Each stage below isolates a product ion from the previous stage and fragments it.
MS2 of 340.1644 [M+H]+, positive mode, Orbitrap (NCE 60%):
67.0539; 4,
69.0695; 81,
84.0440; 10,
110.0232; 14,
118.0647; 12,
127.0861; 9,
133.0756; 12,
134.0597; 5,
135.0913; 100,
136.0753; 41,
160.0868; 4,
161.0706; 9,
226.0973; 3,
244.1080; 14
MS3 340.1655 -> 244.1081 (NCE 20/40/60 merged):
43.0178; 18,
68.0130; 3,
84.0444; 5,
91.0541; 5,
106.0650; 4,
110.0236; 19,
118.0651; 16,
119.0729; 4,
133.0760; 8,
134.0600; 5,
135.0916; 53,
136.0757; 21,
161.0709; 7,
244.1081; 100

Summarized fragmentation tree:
C19H22N3O3+ -(C6H8O)-> C13H14N3O2+
{"formula": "C19H21N3O3", "smiles": "Cc1oncc1C(=O)Nc1ccc2c(c1)N(C(=O)C1CCCC1)CC2"}
